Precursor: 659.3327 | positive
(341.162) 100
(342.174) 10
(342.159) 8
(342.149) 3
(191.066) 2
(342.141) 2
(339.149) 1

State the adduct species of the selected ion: [2M+Na]+. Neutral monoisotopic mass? 318.1732. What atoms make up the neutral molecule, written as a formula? C21H22N2O. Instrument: Bruker timsTOF Pro 2. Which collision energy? 20/40/60 eV combined. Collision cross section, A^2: 247.1.
